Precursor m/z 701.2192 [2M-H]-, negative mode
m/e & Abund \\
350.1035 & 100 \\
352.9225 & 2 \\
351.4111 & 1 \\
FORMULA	C15H20F3NO3S
INSTRUMENT	Bruker timsTOF Pro 2
COLLISION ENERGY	40 eV
CCS	256.6
